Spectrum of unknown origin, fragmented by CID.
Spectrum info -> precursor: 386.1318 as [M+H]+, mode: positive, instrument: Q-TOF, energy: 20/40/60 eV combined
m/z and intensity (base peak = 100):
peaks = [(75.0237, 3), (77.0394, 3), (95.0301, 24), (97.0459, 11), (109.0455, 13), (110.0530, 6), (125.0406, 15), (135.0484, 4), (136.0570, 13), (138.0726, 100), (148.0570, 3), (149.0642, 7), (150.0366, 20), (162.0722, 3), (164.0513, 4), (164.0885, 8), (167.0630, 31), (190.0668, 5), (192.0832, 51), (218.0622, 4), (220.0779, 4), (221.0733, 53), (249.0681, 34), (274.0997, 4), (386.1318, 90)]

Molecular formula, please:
C20H17F2N3O3
What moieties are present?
lactam, benzene ring, aryl fluoride
Suggested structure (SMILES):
Cc1cc(N2CC(c3nc(COc4cccc(F)c4)no3)CC2=O)ccc1F
